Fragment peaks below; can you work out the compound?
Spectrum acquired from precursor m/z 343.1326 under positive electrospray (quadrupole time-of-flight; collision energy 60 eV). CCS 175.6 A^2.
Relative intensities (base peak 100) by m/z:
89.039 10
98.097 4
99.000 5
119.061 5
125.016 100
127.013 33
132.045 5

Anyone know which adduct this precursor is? [M+H]+. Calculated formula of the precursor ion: C18H20ClN4O+. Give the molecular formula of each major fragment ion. 132.045 C8H6NO+, 125.016 C7H6Cl+, 119.061 C7H7N2+, 89.039 C7H5+. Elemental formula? C18H19ClN4O. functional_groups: urea; benzene ring; imidazole; aryl chloride. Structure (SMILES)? c1(CNC(=O)NCCCn2cnc3ccccc32)ccc(Cl)cc1. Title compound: 3-[3-(1H-1,3-benzodiazol-1-yl)propyl]-1-[(4-chlorophenyl)methyl]urea.
